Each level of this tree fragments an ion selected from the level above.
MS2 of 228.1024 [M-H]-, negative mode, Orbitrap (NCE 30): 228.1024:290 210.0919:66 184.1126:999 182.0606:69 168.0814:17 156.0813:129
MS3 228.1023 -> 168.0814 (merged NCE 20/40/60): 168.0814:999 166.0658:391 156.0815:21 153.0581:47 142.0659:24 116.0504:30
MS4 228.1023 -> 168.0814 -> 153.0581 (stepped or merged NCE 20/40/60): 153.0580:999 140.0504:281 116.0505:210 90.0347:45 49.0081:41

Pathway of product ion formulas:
C14H14NO2- -(C2H4O2)-> C12H10N- -(CH3)-> C11H7N-
Question: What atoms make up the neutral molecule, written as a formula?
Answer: C14H15NO2
Question: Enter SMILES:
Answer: O=C(O)CC1CCCc2c1[nH]c1ccccc21
